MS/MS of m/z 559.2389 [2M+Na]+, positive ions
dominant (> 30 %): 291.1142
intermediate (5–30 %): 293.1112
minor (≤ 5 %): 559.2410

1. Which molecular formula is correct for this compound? C13H20N2O2S
2. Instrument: Bruker timsTOF Pro 2
3. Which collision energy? 20 eV
4. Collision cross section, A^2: 224.4
